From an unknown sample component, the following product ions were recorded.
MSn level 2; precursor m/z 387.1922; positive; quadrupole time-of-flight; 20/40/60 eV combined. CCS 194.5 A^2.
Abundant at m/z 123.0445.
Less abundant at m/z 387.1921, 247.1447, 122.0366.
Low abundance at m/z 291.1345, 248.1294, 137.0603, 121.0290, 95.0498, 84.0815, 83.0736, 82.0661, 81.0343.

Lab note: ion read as [M+H]+, so M = 387.1922 - 1.0073 = 386.1849 Da.
Candidates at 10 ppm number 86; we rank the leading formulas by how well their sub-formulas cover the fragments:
C14H26N8O3S +0.2 ppm, 98%
C21H26N2O5 +1.9 ppm, 98%
C16H27ClN6O3 +4.2 ppm, 98%
C15H27N6O4P +4.6 ppm, 98%
Rather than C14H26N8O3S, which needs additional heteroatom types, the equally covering C21H26N2O5 is selected (+1.9 ppm, RDBE 10).
Formulas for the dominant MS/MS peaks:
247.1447 C14H19N2O2+, loss of C7H8O3
123.0445 C7H7O2+, loss of C14H20N2O3
122.0366 C7H6O2+, loss of C14H21N2O3
81.0343 C5H5O+, loss of C16H22N2O4
With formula C21H26N2O5, the structure that explains the spectrum is COc1ccccc1OCC(=O)N1CCC(NC(=O)c2cc(C)oc2C)CC1.
